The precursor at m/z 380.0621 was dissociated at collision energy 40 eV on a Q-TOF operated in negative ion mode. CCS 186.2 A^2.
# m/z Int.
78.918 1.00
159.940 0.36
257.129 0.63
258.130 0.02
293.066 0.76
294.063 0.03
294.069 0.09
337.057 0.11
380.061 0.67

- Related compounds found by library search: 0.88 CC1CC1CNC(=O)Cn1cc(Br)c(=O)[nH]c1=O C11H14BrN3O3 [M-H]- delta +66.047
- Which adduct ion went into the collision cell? [M-H]-
- Predicted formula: C16H20BrN3O3
- Major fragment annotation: 78.918 Br-
- Structure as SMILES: O=C(Cn1cc(Br)c(=O)[nH]c1=O)NC12CC3CC(CC(C3)C1)C2
